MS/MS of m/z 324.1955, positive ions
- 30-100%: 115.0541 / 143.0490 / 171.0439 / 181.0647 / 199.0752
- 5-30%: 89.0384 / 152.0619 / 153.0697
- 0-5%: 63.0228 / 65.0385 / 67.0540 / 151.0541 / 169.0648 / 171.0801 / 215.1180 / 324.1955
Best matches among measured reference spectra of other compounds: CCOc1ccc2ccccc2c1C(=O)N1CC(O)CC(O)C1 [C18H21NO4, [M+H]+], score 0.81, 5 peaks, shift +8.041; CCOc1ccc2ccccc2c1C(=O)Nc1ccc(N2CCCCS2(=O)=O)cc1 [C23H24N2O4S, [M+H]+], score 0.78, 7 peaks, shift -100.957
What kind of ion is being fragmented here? [M+H]+
Exact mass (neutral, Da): 323.1885
Determine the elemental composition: C21H25NO2
Structural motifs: amide, benzene ring
Structure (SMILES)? CCOc1ccc2ccccc2c1C(=O)NCCC1=CCCCC1
Instrument: Orbitrap ID-X, MSn scans merged into one pseudo-MS2
Collision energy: NCE 20/30/40/60 merged
